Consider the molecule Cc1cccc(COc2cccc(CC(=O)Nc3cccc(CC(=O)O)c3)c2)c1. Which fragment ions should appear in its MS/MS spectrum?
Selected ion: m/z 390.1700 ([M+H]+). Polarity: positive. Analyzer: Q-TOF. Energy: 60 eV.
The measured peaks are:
strong (>30%): 105.0708
medium (5-30%): 79.0554 103.0554 77.0394
weak (<5%): 194.0983 195.1055 178.0789 106.0661
